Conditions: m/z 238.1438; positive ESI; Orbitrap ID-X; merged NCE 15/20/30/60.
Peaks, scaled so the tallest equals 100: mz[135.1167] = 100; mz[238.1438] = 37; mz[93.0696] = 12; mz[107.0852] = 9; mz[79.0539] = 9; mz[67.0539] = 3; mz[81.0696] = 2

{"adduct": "[M+H]+", "neutral_mass": "237.1365", "formula": "C13H19NO3", "smiles": "O=C(O)CNC(=O)C12CC3CC(CC(C3)C1)C2"}
